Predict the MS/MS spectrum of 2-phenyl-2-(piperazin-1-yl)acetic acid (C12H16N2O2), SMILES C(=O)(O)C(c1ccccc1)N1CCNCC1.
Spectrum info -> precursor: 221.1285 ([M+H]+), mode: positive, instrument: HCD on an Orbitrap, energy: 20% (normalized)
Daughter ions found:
85.076	13	C4H9N2+
86.084	11	C4H10N2+
87.092	34	C4H11N2+
135.044	14	C8H7O2+
175.123	53	C11H15N2+
221.128	100	C12H17N2O2+
